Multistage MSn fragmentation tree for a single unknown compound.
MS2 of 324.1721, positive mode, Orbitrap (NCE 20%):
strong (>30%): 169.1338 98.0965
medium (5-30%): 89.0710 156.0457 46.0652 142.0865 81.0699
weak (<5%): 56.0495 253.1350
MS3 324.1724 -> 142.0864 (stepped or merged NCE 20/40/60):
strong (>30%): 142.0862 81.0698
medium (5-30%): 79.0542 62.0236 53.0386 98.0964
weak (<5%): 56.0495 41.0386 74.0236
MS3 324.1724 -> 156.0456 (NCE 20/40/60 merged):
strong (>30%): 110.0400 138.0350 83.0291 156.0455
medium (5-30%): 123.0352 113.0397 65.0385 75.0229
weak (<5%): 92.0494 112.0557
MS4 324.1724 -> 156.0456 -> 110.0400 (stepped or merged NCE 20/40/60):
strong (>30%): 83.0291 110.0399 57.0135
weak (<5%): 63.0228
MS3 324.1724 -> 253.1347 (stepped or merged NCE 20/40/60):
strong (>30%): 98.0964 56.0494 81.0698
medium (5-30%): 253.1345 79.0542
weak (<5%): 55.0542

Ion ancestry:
C16H23FN3O3+ -(C9H11FN2O)-> C7H12NO2+
C16H23FN3O3+ -(C9H16N2O)-> C7H7FNO2+ -(CH2O2)-> C6H5FN+
C16H23FN3O3+ -(C3H5NO)-> C13H18FN2O2+
- PRECURSOR_TYPE: [M+H]+
- Neutral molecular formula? C16H22FN3O3
- Give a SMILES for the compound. CCNC(=O)NC1CCCC(OC(=O)Nc2ccc(F)cc2)C1
